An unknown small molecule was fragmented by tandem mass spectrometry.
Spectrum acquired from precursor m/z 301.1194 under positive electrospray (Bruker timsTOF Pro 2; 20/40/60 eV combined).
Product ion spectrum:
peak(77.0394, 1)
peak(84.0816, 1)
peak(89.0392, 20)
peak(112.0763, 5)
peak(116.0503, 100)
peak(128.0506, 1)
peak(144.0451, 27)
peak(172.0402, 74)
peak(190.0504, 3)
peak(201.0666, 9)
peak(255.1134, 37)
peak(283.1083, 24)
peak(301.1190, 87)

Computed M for [M+H]+: 301.1194 - 1.0073 = 300.1121
42 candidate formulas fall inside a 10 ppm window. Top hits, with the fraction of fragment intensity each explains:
C9H16N8O2S +1.4 ppm, 100%
C16H16N2O4 +3.7 ppm, 100%
C9H13FN8O3 +8.9 ppm, 100%
Fragment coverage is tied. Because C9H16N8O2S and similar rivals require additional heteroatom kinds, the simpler C16H16N2O4 is chosen (+3.7 ppm; RDBE 10).
Sub-formulas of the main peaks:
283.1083 C16H15N2O3+, loss of water (H2O)
255.1134 C15H15N2O2+, loss of formic acid (or H2O + CO) (CH2O2)
172.0402 C10H6NO2+, loss of C6H11NO2
144.0451 C9H6NO+, loss of C7H11NO3
116.0503 C8H6N+, loss of C8H11NO4
Assign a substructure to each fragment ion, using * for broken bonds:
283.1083 *C(=O)C1CCN(C(=O)c2coc(-c3ccccc3)n2)CC1
255.1134 *C1CCN(C(=O)c2coc(-c3ccccc3)n2)CC1
172.0402 *C(=O)c1coc(-c2ccccc2)n1
144.0451 *c1coc(-c2ccccc2)n1
Hence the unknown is N1(C(=O)c2coc(-c3ccccc3)n2)CCC(C(=O)O)CC1, corresponding to C16H16N2O4.
